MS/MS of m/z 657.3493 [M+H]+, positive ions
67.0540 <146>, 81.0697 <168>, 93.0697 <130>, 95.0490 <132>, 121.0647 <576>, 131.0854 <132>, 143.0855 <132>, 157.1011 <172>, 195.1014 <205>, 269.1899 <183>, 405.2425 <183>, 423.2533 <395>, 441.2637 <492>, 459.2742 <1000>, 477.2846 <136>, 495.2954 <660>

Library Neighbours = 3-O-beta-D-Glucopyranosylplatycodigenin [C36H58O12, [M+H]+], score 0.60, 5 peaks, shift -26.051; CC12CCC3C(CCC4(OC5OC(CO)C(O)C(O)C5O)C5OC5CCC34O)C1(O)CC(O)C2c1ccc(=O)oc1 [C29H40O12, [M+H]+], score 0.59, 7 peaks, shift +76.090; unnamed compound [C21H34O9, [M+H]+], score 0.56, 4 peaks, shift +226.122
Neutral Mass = 656.3408
Formula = C33H52O13
Fragments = 495.2954 C27H43O8+; 459.2742 C27H39O6+; 441.2637 C27H37O5+; 423.2533 C27H35O4+; 121.0647 C8H9O+
Class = Steroids and steroid derivatives / Steroidal glycosides
Smiles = C1(CO)(COC2OC(CO)C(O)C(O)C2O)CC1C(=O)C(C)(O)C1C(O)CC2C3CC=C4CC(O)CC(O)C4(C)C3C(O)CC21C
Instrument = Orbitrap ID-X, MSn scans merged into one pseudo-MS2
Collision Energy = NCE 15/20/40/60 merged
